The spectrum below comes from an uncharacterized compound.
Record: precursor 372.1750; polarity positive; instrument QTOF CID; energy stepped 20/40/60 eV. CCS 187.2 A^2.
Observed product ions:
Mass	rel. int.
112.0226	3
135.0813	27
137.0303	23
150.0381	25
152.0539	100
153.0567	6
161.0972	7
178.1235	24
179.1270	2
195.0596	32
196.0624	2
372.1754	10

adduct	[M+H]+
formula	C20H25N3O2S
smiles	COc1ccc2c(c1)CCCN(C(=O)NC(c1nc(C)cs1)C1CC1)C2
